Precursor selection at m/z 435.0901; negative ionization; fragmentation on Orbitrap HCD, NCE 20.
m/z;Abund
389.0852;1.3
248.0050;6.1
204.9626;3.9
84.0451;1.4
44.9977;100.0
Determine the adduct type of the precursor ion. [M+HCOO]-
Which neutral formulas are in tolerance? C15H14N6O7 (-1.3 ppm), C17H21Cl2FN2O3 (+1.5 ppm), C8H19F5N6O2S2 (-3.1 ppm), C16H23O7PS (+4.3 ppm); 97 CHNOPSFCl formulas within 5 ppm
Composition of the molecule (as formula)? C17H21Cl2FN2O3
Annotate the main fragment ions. 248.0050 C10H9Cl2FNO-; 204.9626 C8H4Cl2FO-
Which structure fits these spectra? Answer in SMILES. O=C(NC1CCC(O)CC1)N1CCOC(c2cc(F)c(Cl)cc2Cl)C1
